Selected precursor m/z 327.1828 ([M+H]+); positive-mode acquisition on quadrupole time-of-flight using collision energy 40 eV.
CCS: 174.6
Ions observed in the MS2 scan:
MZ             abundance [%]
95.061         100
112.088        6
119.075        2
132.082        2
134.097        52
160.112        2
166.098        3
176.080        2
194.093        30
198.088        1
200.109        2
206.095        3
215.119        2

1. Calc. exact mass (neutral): 326.1743
2. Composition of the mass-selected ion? C18H23N4O2+
3. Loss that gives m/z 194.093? C9H11N
4. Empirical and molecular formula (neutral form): C18H22N4O2
5. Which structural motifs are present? amide; lactam; benzene ring; imidazole
6. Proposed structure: CCc1ccc(N2CC(C(=O)NCCc3ncc[nH]3)CC2=O)cc1
7. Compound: 1-(4-ethylphenyl)-N-[2-(1H-imidazol-2-yl)ethyl]-5-oxopyrrolidine-3-carboxamide
